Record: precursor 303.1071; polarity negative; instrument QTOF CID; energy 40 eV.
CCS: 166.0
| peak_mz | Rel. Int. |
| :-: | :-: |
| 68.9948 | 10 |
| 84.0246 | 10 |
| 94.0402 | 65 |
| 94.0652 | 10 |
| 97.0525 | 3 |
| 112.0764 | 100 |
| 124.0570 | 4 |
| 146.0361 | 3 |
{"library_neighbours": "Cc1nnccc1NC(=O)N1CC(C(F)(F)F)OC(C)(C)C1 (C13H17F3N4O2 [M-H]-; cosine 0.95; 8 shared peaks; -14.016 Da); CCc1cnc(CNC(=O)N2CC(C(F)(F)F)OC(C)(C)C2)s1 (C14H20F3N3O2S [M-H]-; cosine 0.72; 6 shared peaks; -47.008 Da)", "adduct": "[M-H]-", "candidate_formulas": "C12H15F3N4O2 (-1.1 ppm), C7H21FN6O2S2 (-2.5 ppm), C11H23Cl2FN2O2 (+7.6 ppm), C13H24Cl2F2O (-9.4 ppm); 44 CHNOPSFCl formulas within 10 ppm", "formula": "C12H15F3N4O2", "rdbe": "6", "smiles": "CC1(C)CN(C(=O)Nc2ccnnc2)CC(C(F)(F)F)O1"}
